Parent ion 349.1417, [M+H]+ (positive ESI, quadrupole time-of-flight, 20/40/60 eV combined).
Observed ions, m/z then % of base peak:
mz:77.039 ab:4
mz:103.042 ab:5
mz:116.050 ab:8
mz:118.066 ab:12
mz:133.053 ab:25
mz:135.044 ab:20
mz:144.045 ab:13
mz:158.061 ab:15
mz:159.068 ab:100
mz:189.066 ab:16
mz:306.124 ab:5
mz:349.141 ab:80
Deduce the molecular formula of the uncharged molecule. C18H16N6O2. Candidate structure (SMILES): COc1ccc(-c2nc(Cn3nnc(-c4ccc(C)cc4)n3)no2)cc1.
